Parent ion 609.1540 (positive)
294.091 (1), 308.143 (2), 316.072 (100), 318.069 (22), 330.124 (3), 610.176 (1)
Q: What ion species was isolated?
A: [2M+Na]+
Q: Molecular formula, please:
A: C15H16ClNO3
Q: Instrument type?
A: Bruker timsTOF Pro 2
Q: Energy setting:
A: 20 eV
Q: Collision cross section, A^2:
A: 281.4
